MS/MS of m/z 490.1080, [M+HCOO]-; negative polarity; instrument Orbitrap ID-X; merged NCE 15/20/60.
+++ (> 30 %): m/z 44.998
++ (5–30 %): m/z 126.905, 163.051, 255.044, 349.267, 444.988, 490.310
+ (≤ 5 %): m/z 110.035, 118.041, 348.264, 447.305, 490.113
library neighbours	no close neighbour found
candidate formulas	C21H20FN3O5S (-2.2 ppm), C17H21F6N3S2 (+3.8 ppm), C13H27ClF2NO9P (+4.0 ppm), C25H20NO5P (+4.2 ppm), C17H30ClFNO3PS2 (+4.6 ppm); 140 CHNOPSFCl formulas within 5 ppm
formula	C21H20FN3O5S
precursor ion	C22H21FN3O7S-
fragments	255.044 C10H11N2O4S-, 163.051 C8H7N2O2-
smiles	Cc1onc(-c2ccc(F)cc2)c1COc1ccc(C(=O)N2CCS(=O)(=O)CC2)cn1
name	Basmisanil
